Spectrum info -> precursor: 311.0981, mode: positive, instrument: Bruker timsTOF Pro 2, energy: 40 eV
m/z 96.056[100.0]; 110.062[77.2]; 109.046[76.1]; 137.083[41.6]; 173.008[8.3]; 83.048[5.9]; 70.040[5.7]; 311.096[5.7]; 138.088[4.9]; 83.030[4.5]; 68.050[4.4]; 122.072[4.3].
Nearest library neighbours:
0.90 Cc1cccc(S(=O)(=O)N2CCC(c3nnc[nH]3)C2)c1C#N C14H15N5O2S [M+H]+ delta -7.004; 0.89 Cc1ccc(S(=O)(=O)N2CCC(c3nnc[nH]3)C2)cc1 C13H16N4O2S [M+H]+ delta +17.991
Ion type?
[M+H]+
Deduce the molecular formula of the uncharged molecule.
C13H15FN4O2S
Canonical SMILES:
n1c[nH]c(C2CCN(S(=O)(=O)c3cc(C)cc(F)c3)C2)n1
